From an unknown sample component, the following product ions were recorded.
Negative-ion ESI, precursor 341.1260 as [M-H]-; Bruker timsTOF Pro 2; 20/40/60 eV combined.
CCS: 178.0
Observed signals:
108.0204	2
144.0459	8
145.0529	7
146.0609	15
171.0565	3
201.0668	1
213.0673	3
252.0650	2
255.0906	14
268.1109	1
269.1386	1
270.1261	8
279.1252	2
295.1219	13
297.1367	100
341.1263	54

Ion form [M-H]-; neutral M computed as 341.1260 + 1.0073 = 342.1333.
My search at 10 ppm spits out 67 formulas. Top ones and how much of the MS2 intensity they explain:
C10H18N10O2S -0.6 ppm, 98%
C17H18N4O4 +1.4 ppm, 99%
C14H19FN4O5 -2.0 ppm, 98%
C11H19N8O3P +4.4 ppm, 99%
C10H15FN10O3 +5.9 ppm, 99%
Coverage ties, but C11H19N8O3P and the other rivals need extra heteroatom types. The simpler C17H18N4O4 is right (+1.4 ppm; RDBE 11).
Fragment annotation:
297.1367 C16H17N4O2-, loss of carbon dioxide (CO2)
295.1219 C16H15N4O2-, loss of formic acid (or H2O + CO) (CH2O2)
270.1261 C15H16N3O2-, loss of C2HNO2
255.0906 C13H11N4O2-, loss of C4H6O2
146.0609 C9H8NO-, loss of C8H9N3O3
144.0459 C9H6NO-, loss of C8H11N3O3
The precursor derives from 2-methyl-2-[4-(2-oxo-1,2,3,4-tetrahydroquinoline-6-amido)-1H-pyrazol-1-yl]propanoic acid (C17H18N4O4), SMILES CC(C)(C(=O)O)n1cc(NC(=O)c2ccc3c(c2)CCC(=O)N3)cn1.
